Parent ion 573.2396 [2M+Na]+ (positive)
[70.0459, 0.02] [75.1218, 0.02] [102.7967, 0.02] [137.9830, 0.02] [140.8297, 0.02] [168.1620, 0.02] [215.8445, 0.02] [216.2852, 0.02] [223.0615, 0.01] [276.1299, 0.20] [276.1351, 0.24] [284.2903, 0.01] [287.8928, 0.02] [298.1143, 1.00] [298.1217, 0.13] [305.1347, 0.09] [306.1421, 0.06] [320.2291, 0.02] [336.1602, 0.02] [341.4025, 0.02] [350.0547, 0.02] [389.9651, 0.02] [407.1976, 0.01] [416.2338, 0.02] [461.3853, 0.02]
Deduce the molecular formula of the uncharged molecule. C12H16F3N3O
Top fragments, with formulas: 298.1143 C12H16F3N3NaO+
Common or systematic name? N,N-dimethyl-1-[5-(trifluoromethyl)-1H-pyrrole-3-carbonyl]pyrrolidin-3-amine
Report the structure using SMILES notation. CN(C)C1CCN(C(=O)c2c[nH]c(C(F)(F)F)c2)C1
Instrument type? Bruker timsTOF Pro 2
Collision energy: 40 eV
CCS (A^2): 230.6
